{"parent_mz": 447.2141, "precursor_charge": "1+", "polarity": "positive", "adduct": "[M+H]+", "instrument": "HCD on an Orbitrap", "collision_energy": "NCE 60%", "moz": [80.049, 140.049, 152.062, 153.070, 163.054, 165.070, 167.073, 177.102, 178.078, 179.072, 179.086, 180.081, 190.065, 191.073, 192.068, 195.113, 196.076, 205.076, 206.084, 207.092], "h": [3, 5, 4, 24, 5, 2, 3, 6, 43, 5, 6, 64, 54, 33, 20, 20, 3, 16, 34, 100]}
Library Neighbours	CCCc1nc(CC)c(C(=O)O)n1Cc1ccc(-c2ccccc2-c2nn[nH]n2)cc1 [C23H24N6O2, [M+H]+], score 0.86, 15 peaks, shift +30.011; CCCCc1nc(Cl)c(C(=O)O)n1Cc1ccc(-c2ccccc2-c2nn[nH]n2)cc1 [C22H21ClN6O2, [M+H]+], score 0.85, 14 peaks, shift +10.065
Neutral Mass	446.2066
Candidate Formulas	C24H26N6O3 (+0.4 ppm), C17H36Cl2N4O5 (+1.2 ppm), C18H32Cl2N8O (-1.8 ppm), C20H34ClF3O5 (+4.8 ppm); 84 CHNOPSFCl formulas within 5 ppm
Formula	C24H26N6O3
Fragments	207.092 C14H11N2+; 206.084 C14H10N2+; 153.070 C12H9+
Class	Benzenoids > Benzene and substituted derivatives > Biphenyls and derivatives
Name	Olmesartan
Smiles	CCCc1nc(C(C)(C)O)c(C(=O)O)n1Cc1ccc(-c2ccccc2-c2nn[nH]n2)cc1
